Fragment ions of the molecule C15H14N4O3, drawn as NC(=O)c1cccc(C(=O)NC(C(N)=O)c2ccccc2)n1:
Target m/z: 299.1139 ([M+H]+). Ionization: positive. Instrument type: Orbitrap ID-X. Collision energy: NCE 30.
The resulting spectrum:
```text
{106.0652, 3} <C7H8N+>,
{140.0343, 36},
{148.0506, 3} <C7H6N3O+>,
{167.0453, 93},
{254.0929, 100} <C14H12N3O2+>
```
